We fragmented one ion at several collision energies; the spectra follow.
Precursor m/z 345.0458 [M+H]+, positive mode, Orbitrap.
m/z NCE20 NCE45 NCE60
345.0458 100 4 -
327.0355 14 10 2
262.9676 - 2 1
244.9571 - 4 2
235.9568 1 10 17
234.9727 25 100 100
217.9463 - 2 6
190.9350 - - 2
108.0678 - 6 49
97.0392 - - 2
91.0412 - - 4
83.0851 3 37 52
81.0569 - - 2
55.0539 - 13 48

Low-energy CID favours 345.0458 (C13H18IN2O+), whereas high-energy CID favours 234.9727 (C6H8IN2+).
What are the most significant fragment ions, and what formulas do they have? 327.0355 C13H16IN2+, 234.9727 C6H8IN2+, 108.0678 C6H8N2+, 83.0851 C6H11+, 55.0539 C4H7+. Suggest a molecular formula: C13H17IN2O. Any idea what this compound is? N-(5-iodo-6-methylpyridin-2-yl)cyclohexanecarboxamide. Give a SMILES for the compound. Cc1nc(NC(=O)C2CCCCC2)ccc1I.
